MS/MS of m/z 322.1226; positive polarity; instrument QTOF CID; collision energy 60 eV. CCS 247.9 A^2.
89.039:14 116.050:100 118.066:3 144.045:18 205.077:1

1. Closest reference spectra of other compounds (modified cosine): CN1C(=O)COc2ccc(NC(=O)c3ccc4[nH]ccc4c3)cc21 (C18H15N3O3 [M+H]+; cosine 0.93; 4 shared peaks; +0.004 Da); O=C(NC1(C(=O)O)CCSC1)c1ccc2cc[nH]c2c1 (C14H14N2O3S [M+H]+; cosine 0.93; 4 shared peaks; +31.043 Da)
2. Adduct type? [M+H]+
3. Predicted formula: C15H19N3O3S
4. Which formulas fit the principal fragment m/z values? 144.045 C9H6NO+, 116.050 C8H6N+
5. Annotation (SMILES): N1(S(=O)(=O)CC)CCN(C(=O)c2ccc3[nH]ccc3c2)CC1
6. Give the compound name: 5-[4-(ethanesulfonyl)piperazine-1-carbonyl]-1H-indole
